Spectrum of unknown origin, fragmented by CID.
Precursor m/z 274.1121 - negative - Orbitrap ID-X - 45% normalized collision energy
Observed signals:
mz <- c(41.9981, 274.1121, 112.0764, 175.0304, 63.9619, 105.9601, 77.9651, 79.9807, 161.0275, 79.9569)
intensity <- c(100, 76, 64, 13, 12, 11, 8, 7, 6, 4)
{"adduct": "[M-H]-", "formula": "C12H21NO4S", "smiles": "O=C(NS(=O)(=O)CC1CCCCO1)C1CCCC1"}
